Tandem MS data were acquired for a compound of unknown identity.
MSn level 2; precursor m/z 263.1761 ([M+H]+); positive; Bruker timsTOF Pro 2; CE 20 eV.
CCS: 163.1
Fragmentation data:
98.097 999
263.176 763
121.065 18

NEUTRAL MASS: 262.1681
PRECURSOR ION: C15H23N2O2+
FORMULA: C15H22N2O2
SMILES: CC1CCN(CC(=O)N2CCCc3occc3C2)C1
